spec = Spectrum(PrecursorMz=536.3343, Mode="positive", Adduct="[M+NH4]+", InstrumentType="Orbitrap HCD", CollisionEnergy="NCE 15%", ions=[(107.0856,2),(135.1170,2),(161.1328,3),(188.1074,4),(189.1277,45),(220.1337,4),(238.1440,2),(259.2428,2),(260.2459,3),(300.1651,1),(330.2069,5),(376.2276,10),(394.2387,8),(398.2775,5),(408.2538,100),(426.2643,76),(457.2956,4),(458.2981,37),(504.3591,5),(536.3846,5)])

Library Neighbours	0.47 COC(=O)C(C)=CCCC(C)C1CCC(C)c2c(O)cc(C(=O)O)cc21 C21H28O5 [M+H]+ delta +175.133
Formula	C28H42N2O7
Fragments	426.2643 C26H36NO4+; 408.2538 C26H34NO3+; 394.2387 C25H32NO3+
Class	Phenylpropanoids and polyketides / Macrolactams
Smiles	COC1CCC=C(C)C(=O)Nc2cc(O)cc(c2)CC(C)CC(OC)C(O)C(C)C=C(C)C1OC(N)=O
